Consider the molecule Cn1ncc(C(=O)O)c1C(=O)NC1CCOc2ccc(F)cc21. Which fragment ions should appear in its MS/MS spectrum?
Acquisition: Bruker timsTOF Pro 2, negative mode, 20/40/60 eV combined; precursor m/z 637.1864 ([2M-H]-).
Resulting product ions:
strong (>30%): 318.0898
medium (5-30%): 274.0995 246.0683 111.0251
weak (<5%): 124.0512
